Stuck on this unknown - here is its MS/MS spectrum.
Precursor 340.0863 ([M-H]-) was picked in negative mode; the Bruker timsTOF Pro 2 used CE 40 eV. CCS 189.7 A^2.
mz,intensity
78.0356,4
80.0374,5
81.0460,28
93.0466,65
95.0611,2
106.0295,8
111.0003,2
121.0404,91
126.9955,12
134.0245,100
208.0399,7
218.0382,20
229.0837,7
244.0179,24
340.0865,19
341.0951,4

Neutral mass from [M-H]-: 340.0863 + 1.0073 = 341.0936 Da.
Candidate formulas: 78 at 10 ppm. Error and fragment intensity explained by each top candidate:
C11H16ClN9S -0.6 ppm, 99%
C18H16ClN3O2 +1.4 ppm, 99%
C17H16N3O3P +1.9 ppm, 99%
C16H15N5O2S -3.1 ppm, 99%
C13H17Cl2N7 +3.9 ppm, 99%
Peak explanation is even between C18H16ClN3O2 and C13H17Cl2N7. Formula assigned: C18H16ClN3O2 (+1.4 ppm, RDBE 12).
Fragment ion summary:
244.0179 C13H7ClNO2-, loss of C5H8N2
218.0382 C12H9ClNO-, loss of C6H6N2O
134.0245 C7H4NO2-, loss of C11H11ClN2
126.9955 C6H4ClO-, loss of C12H11N3O
121.0404 C6H5N2O-, loss of C12H10ClNO
93.0466 C5H5N2-, loss of C13H10ClNO2
81.0460 C4H5N2-, loss of C14H10ClNO2
Likely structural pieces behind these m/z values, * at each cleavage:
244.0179 *C(=O)Nc1ccc(Oc2ccccc2Cl)cc1
218.0382 *Nc1ccc(Oc2ccccc2Cl)cc1
134.0245 *Oc1ccc(NC(*)=O)cc1
126.9955 *Oc1ccccc1Cl
It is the C18H16ClN3O2 compound drawn as Cc1nccn1CC(=O)Nc1ccc(Oc2ccccc2Cl)cc1.
